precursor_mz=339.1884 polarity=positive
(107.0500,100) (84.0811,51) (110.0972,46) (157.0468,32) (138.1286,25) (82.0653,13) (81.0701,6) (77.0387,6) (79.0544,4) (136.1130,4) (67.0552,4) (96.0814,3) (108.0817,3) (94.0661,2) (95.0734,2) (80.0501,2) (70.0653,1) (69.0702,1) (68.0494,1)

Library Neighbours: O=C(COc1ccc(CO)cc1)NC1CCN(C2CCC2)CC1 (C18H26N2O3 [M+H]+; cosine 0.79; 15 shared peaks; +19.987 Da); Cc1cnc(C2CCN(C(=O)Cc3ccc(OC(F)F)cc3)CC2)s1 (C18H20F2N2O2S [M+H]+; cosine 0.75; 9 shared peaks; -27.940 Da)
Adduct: [M+H]+
Candidate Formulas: C13H30N4O2S2 (+0.3 ppm), C18H24F2N2O2 (+1.6 ppm), C12H26N4O7 (+2.9 ppm), C23H27Cl (+2.9 ppm), C14H20F2N8 (+9.5 ppm); 35 CHNOPSFCl formulas within 10 ppm
Formula: C18H24F2N2O2
Rdbe: 7
Smiles: O=C(Cc1ccc(OC(F)F)cc1)NC1CCN(C2CCC2)CC1
Instrument: Bruker timsTOF Pro 2
Collision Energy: 60 eV
Ccs: 182.3
